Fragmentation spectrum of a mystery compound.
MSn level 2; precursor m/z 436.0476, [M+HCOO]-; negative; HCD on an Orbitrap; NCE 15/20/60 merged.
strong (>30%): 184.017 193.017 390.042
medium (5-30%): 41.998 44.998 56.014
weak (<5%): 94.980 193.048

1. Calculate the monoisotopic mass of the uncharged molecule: 391.0490
2. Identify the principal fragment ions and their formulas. 390.042 C18H14Cl2N3O3-; 193.017 C9H6ClN2O-; 184.017 C8H7ClNO2-
3. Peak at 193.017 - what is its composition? C9H6ClN2O-
4. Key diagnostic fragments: 41.998 = cyanate
5. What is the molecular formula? C18H15Cl2N3O3
6. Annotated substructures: amide; methoxy; benzene ring; aryl chloride
7. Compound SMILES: c1cc(Cl)c(OC)cc1C(=O)NCCc1nc(-c2cccc(Cl)c2)no1
8. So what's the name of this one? 4-chloro-N-{2-[3-(3-chlorophenyl)-1,2,4-oxadiazol-5-yl]ethyl}-3-methoxybenzamide
